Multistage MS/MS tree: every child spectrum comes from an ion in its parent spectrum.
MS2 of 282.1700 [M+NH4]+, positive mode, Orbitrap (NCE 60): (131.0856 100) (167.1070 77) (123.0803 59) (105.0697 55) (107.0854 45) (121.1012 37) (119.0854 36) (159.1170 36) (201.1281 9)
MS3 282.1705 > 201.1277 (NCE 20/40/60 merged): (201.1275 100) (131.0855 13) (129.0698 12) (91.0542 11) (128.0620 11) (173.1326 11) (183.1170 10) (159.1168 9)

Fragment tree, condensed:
C15H24NO4+ -(CH7NO3)-> C14H17O+
{"formula": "C15H20O4", "np_class": "Terpenoids / Sesquiterpenoids / Pseudoguaiane sesquiterpenoids", "smiles": "C=C(C(=O)O)C1CC2(C)C(=O)CCC23OC1CC3C", "name": "Ambrosic acid"}
